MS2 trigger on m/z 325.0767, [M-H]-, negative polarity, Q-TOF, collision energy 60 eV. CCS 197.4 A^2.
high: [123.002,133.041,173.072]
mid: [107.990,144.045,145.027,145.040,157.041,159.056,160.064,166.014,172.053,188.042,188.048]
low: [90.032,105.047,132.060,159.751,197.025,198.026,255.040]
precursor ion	C16H13N4O2S-
fragments	173.072 C10H9N2O-; 160.064 C9H8N2O-; 159.056 C9H7N2O-; 157.041 C9H5N2O-; 145.040 C8H5N2O-; 144.045 C9H6NO-; 133.041 C7H5N2O-; 123.002 C5H3N2S-
formula	C16H14N4O2S
rdbe	12
smiles	c1(C)[nH]c(=O)c(C#N)c(C)c1CCc1nc(-c2ccsc2)no1
